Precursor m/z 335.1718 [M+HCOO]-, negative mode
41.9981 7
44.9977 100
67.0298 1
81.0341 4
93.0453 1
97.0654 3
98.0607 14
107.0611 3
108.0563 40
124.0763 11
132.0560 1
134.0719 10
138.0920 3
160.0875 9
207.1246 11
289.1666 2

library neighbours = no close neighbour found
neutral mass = 290.1743
formula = C15H22N4O2
name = 2-methyl-N-[(3S,4S)-3-[(2-methylpyrimidin-4-yl)amino]oxan-4-yl]cyclopropane-1-carboxamide
smiles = Cc1nccc(NC2COCCC2NC(=O)C2CC2C)n1
instrument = Orbitrap ID-X
collision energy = NCE 60
